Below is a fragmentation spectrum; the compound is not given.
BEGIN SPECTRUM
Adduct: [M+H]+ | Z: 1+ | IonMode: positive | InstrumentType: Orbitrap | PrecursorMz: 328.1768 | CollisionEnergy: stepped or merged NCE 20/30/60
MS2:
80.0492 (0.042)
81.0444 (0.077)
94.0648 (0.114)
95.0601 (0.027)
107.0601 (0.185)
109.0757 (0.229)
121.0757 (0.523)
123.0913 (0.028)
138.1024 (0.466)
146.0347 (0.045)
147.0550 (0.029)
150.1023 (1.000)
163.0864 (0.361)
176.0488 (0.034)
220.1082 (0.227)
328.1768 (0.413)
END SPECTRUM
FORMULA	C17H21N5O2
SMILES	CC(=O)Nc1cccc(NC(=O)CN2Cc3cn[nH]c3C(C)C2)c1
